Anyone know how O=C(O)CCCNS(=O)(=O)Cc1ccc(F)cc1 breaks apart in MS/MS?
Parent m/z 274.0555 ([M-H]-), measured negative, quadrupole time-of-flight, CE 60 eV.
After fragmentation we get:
Large (over 30%): 78.9745 [HNO2S-]. Medium (5 to 30%): 63.9633 [O2S-] 79.9579 [O3S-]. Small (up to 5%): 61.9714 [NOS-] 102.0557 [C4H8NO2-].
CCS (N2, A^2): 155.5
